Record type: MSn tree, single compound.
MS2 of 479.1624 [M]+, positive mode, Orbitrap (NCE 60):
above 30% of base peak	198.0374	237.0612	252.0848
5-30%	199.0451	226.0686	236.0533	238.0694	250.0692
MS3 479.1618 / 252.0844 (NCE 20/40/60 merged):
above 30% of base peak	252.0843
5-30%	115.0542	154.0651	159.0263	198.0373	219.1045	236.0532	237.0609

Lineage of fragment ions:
C30H27N2S2+, minus C14H13NS gives C16H14NS+
formula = C30H27N2S2+
class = Organoheterocyclic compounds > Naphthothiazoles
smiles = CCN1C(=CC(C)=Cc2sc3ccc4ccccc4c3[n+]2CC)Sc2ccc3ccccc3c21
